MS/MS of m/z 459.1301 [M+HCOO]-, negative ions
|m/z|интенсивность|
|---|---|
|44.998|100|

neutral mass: 414.1315
formula: C22H22O8
class: Lignans, neolignans and related compounds > Lignan lactones > Podophyllotoxins
np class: Shikimates and Phenylpropanoids > Lignans
groups: lactone, alcohol, methoxy, benzene ring
smiles: COc1cc(C2c3cc4c(cc3C(O)C3COC(=O)C23)OCO4)cc(OC)c1OC
name: (-)-epipodophyllotoxin
main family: Berberidaceae
instrument: Orbitrap ID-X
collision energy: merged NCE 15/20/60
